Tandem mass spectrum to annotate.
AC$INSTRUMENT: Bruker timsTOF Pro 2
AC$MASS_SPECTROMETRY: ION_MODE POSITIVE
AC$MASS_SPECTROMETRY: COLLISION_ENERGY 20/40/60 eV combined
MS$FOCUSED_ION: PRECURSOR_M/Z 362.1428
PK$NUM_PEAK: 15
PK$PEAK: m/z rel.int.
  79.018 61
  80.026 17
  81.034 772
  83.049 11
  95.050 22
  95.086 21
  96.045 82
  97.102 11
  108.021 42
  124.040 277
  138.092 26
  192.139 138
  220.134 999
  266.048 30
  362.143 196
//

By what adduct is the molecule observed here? [M+H]+. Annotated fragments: 220.134 C13H18NO2+, 124.040 C6H6NO2+, 81.034 C5H5O+. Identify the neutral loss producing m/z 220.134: C6H6O2S. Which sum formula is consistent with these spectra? C19H23NO4S. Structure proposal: S(=O)(=O)(Cc1ccc(C(=O)NC2CCCCCC2)o1)c1ccccc1.
